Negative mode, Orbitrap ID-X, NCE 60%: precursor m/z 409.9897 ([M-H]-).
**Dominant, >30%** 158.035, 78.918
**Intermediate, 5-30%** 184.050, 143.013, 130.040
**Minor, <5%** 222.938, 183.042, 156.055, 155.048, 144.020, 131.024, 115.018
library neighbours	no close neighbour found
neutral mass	410.9967
formula	C17H10BrN5O3
precursor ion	C17H9BrN5O3-
smiles	O=C(Nc1ccc(-n2cnnn2)cc1)c1cc(=O)c2ccc(Br)cc2o1
name	7-bromo-4-oxo-N-[4-(1H-tetrazol-1-yl)phenyl]-4H-chromene-2-carboxamide
